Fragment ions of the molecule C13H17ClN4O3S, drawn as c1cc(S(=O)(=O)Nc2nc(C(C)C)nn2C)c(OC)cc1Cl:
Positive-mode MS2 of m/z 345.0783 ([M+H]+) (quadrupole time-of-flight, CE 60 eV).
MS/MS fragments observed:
**mid-size peaks (5-30%)** 70.0650, 77.0382 [C6H5+], 83.0604, 110.9994 [C6H4Cl+], 112.0869 [C5H10N3+]
**big peaks (>30%)** 125.0826 [C5H9N4+], 130.0653, 139.0984 [C6H11N4+]
Collision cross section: 176.5
